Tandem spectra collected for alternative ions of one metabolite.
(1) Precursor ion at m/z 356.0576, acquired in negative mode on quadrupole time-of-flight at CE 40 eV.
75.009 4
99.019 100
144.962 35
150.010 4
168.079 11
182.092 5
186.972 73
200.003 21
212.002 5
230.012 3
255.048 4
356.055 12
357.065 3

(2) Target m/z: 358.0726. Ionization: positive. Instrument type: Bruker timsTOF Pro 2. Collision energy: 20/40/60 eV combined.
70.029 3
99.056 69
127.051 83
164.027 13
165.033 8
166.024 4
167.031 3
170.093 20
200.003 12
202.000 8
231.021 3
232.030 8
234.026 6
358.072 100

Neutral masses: 357.0649 from 356.0576 as [M-H]-, 357.0653 from 358.0726 as [M+H]+.
formula	C15H17Cl2N3O3
fragments	from the [M+H]+ precursor, 200.003 C9H8Cl2N+, 170.093 C7H12N3O2+, 164.027 C9H7ClN+, 127.051 C5H7N2O2+, 99.056 C4H7N2O+
smiles	O=C1CNC(=O)N1CCN1CCOC(c2ccc(Cl)c(Cl)c2)C1
